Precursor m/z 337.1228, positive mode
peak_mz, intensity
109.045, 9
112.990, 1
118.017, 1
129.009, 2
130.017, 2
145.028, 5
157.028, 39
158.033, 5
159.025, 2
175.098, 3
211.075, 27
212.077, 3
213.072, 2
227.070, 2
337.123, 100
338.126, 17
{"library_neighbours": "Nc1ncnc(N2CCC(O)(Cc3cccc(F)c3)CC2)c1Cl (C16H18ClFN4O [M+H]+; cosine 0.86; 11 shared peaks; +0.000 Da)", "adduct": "[M+H]+", "formula": "C16H18ClFN4O", "fragments": "211.075 C9H12ClN4+, 157.028 C5H6ClN4+, 145.028 C4H6ClN4+, 109.045 C7H6F+", "smiles": "c1nc(N)c(Cl)c(N2CCC(CO)(Cc3ccc(F)cc3)C2)n1", "instrument": "Bruker timsTOF Pro 2", "collision_energy": "stepped 20/40/60 eV", "ccs": "172.7"}
